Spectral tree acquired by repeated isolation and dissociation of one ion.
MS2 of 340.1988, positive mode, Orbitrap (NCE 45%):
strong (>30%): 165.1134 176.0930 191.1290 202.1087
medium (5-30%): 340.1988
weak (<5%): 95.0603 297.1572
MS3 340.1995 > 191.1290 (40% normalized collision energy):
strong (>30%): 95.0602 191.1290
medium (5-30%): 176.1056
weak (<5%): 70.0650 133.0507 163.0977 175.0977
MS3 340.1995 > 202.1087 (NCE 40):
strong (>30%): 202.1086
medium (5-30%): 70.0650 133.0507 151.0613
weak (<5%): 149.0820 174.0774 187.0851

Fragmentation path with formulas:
C16H22N9+ -(C6H7N5)-> C10H15N4+
C16H22N9+ -(C6H10N4)-> C10H12N5+
1. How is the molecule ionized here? [M+H]+
2. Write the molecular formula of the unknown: C16H21N9
3. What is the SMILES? CN(C)c1cc(N2CCN(c3ncnc4c3cnn4C)CC2)ncn1
